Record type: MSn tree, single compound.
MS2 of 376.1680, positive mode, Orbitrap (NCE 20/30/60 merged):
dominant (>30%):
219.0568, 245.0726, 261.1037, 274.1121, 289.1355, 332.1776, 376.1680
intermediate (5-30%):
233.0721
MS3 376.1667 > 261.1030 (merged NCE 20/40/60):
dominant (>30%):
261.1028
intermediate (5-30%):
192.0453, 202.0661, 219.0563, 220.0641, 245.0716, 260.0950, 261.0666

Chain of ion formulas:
C19H23FN3O4+ -(C5H9NO2)-> C14H14FN2O2+
1. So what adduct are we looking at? [M+H]+
2. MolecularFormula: C19H22FN3O4
3. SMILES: COc1c(N2CCNC(C)C2)c(F)cc2c(=O)c(C(=O)O)cn(C3CC3)c12
4. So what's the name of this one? Gatifloxacin
